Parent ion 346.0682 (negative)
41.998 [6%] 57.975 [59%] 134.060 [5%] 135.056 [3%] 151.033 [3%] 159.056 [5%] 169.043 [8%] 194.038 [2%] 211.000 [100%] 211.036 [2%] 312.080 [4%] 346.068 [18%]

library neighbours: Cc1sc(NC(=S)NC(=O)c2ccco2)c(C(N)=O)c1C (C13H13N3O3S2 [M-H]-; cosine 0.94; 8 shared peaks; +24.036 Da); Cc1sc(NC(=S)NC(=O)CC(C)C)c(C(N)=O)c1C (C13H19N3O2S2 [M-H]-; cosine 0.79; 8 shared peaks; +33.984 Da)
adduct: [M-H]-
formula: C16H17N3O2S2
diagnostic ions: 41.998 = cyanate
groups: amide; benzene ring; thiophene
smiles: c1(C(=O)NC(=S)Nc2sc(C)c(C)c2C(N)=O)ccccc1C
instrument: Orbitrap ID-X
collision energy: NCE 15/20/60 merged
